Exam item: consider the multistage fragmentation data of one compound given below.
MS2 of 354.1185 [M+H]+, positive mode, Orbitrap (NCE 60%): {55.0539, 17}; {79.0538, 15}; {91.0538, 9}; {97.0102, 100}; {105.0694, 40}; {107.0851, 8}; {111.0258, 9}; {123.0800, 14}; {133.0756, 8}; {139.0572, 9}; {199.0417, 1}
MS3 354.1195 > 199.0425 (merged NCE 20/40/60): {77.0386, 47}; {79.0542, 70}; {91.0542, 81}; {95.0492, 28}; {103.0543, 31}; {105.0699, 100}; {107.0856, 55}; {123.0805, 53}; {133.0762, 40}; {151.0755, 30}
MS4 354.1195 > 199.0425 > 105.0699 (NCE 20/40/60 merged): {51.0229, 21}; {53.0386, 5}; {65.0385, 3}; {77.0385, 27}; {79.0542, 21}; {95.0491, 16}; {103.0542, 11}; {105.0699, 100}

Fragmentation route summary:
C17H24NO3S2+ -(C8H13NS)-> C9H11O3S+ -(CH2O3S)-> C8H9+
Question: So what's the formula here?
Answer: C17H23NO3S2
Question: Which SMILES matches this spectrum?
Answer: COc1cc(C)c(C)cc1S(=O)(=O)NCC(C)(C)c1ccsc1
